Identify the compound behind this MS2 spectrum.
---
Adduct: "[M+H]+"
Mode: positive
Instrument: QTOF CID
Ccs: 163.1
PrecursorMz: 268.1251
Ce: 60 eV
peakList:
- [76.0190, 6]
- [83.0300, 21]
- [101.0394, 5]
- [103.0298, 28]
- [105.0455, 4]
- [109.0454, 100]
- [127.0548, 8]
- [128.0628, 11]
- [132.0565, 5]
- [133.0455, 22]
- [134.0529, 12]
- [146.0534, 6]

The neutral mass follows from [M+H]+ as 268.1251 - 1.0073 = 267.1178 Da.
Q: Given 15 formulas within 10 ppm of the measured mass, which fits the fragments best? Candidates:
C13H15F2N3O -1.9 ppm, 100%
C16H14FN3 +2.4 ppm, 100%
C6H12F3N9 +3.9 ppm, 83%
Tie-break: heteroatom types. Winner C16H14FN3 (+2.4 ppm, RDBE 11); runner-up C13H15F2N3O needs more element kinds.
How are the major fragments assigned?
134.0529 C9H7F+, loss of C7H8N3
133.0455 C9H6F+, loss of C7H9N3
127.0548 C10H7+, loss of C6H8FN3
109.0454 C7H6F+, loss of C9H9N3; fluorobenzyl
103.0298 C6H3N2+, loss of C10H12FN
Give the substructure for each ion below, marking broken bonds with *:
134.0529 *CCC(*)c1ccc(F)cc1
133.0455 *CCC(*)c1ccc(F)cc1
109.0454 *C(*)c1ccc(F)cc1
103.0298 *c1ccc(C#N)cn1
Output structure c1cc(C2CCCN2c2ccc(C#N)cn2)ccc1F, formula C16H14FN3.
